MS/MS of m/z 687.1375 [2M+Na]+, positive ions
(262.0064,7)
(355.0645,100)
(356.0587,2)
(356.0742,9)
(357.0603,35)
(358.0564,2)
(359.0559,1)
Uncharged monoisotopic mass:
332.0750
Which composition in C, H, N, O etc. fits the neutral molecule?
C17H17ClN2OS
Putative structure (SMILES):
O=C(CSCc1ccccn1)NC1CC1c1ccccc1Cl
Instrument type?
Bruker timsTOF Pro 2
CE:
20/40/60 eV combined
CCS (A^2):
245.5
